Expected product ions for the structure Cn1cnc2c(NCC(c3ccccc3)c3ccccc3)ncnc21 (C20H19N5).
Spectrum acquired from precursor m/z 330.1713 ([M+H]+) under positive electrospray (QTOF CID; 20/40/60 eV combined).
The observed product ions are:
> 30 % at m/z 103.0545 [C8H7+] / 150.0781 [C6H8N5+] / 165.0705 [C13H9+] / 166.0781 [C13H10+] / 181.1017 [C14H13+] / 330.1718 [C20H20N5+].
5–30 % at m/z 77.0386 [C6H5+] / 179.0857 [C14H11+].
Collision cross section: 177.6
